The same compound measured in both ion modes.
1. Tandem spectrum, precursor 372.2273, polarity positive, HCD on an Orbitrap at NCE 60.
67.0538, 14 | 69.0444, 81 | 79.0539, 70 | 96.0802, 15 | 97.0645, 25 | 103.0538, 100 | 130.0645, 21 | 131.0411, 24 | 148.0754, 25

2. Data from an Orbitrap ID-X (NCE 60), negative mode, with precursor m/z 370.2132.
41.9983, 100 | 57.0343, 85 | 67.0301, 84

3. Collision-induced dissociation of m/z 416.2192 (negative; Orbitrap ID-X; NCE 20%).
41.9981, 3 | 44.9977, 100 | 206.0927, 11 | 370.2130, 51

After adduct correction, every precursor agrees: 371.2200 from 372.2273 as [M+H]+; 371.2205 from 370.2132 as [M-H]-; 371.2210 from 416.2192 as [M+HCOO]-.
FORMULA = C21H29N3O3
FRAGMENTS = from the [M-H]- precursor, 67.0301 C3H3N2-, 57.0343 C3H5O-, 41.9983 CNO-
SMILES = CC(C)OCc1ccccc1CC(=O)NC1CC(Cn2cccn2)CC1O
